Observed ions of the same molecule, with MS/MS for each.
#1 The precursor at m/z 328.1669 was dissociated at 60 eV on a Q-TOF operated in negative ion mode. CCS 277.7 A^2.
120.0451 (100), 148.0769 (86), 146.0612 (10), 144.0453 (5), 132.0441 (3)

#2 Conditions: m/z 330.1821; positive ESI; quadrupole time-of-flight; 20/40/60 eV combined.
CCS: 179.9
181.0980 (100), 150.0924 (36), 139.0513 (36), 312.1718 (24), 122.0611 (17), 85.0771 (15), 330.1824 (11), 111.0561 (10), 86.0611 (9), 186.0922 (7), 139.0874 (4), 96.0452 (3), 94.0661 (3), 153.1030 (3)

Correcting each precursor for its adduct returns 329.1742 from 328.1669 as [M-H]-; 329.1748 from 330.1821 as [M+H]+.
- Formula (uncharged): C18H23N3O3
- Top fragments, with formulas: from the [M+H]+ precursor, 312.1718 C18H22N3O2+; 181.0980 C9H13N2O2+; 150.0924 C9H12NO+; 139.0513 C6H7N2O2+; 122.0611 C7H8NO+
- Candidate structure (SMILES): CCCc1noc(CCCC(=O)N2CCCc3cccc(O)c32)n1
